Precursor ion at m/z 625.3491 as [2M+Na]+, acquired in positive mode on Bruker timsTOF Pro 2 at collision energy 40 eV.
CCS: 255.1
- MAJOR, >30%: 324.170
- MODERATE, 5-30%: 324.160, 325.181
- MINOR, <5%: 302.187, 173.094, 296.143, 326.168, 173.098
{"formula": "C17H23N3O2", "groups": "methoxy; benzene ring", "smiles": "CCc1ccc(OCc2nnc(C3CCC3)n2C)c(OC)c1"}
